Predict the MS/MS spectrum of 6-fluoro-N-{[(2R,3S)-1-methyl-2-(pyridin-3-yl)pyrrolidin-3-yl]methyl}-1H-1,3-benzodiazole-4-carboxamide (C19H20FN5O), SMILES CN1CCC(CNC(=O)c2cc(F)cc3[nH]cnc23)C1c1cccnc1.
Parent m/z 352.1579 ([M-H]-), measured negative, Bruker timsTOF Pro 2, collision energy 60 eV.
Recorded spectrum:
135.0365: 100.0 = C7H4FN2-
115.0302: 23.5 = C7H3N2-
134.0286: 20.1 = C7H3FN2-
218.0736: 6.1 = C11H9FN3O-
88.0189: 3.9 = C6H2N-
178.0428: 3.1 = C8H5FN3O-
133.0204: 2.9 = C7H2FN2-
190.0426: 2.8 = C9H5FN3O-
160.0317: 2.5 = C8H3FN3-
